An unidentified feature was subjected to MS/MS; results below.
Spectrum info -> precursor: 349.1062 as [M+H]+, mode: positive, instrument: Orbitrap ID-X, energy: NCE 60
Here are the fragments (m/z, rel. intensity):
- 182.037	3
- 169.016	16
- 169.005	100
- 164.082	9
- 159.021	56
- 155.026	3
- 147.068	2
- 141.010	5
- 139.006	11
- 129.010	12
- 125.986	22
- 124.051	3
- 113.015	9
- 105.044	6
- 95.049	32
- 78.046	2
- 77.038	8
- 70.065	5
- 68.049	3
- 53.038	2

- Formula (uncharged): C16H17ClN4O3
- SMILES: COc1cc(C(=O)NC2CCN(c3cc(=O)[nH]cn3)C2)ccc1Cl
